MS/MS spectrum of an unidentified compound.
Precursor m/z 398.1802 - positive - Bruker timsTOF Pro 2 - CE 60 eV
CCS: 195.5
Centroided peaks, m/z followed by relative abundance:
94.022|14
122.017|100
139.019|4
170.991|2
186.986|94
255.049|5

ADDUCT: [M+H]+
FORMULA: C20H28FNO4S
SMILES: CCOCC1CCCN(C(=O)c2cc(S(=O)(=O)C3CCCC3)ccc2F)C1
